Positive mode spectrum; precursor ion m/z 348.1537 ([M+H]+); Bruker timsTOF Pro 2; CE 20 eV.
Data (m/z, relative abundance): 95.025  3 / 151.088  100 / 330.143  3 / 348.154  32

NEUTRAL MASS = 347.1457
CANDIDATE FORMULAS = C10H26FN5O3S2 (+0.9 ppm), C10H26N3O8P (+1.9 ppm), C15H20F3N3O3 (+2.2 ppm), C15H23F2N3O2S (-4.3 ppm), C11H27FN3O4PS (+5.9 ppm); 62 CHNOPSFCl formulas within 10 ppm
FORMULA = C15H20F3N3O3
PRECURSOR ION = C15H21F3N3O3+
SMILES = CC(C)Cn1cc(C(=O)N2CC(C(=O)O)CC(C(F)(F)F)C2)cn1
